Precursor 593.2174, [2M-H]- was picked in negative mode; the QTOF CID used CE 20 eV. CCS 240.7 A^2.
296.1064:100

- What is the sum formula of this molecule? C15H20ClNO3
